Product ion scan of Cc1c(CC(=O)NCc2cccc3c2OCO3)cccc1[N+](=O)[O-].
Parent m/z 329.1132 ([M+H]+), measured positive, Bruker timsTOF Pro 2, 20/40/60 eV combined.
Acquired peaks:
<peaks>
77.0397 | 12
79.0551 | 4
105.0342 | 6
135.0447 | 100
329.1136 | 4
</peaks>
